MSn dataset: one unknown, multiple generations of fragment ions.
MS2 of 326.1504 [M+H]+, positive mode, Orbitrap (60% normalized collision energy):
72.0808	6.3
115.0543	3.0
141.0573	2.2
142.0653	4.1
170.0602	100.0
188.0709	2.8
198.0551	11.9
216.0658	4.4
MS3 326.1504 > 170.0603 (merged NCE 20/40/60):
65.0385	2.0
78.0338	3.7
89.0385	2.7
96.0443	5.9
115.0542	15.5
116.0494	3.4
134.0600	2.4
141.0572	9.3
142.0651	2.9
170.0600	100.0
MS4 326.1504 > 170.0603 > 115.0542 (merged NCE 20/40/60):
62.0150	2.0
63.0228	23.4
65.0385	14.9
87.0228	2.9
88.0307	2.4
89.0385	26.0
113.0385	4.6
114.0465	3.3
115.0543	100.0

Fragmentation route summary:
C18H20N3O3+ -(C7H12N2O2)-> C11H8NO+ -(C2HNO)-> C9H7+
Which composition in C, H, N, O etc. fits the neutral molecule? C18H19N3O3
2D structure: CC1CN(C(=O)c2cccc(Oc3ccccn3)c2)CC(=O)N1C
